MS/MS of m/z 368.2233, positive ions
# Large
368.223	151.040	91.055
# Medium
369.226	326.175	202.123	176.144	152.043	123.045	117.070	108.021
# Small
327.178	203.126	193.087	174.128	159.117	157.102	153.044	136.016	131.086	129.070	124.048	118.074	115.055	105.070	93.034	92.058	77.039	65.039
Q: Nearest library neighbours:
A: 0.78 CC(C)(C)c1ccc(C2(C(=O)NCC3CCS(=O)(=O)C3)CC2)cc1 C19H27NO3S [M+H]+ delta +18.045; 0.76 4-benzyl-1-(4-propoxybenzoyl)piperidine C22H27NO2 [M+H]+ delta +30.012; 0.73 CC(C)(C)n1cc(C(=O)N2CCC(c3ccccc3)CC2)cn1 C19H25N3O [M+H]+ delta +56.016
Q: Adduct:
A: [M+H]+
Q: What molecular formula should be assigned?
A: C23H29NO3
Q: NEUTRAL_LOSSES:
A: C3H6 (propene) to 326.175
Q: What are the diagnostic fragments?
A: 91.055 = benzyl/tropylium, 77.039 = phenyl
Q: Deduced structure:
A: COc1cc(C(=O)N2CCC(Cc3ccccc3)CC2)ccc1OC(C)C
Q: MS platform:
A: Bruker timsTOF Pro 2
Q: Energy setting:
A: stepped 20/40/60 eV
Q: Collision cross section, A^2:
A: 201.9
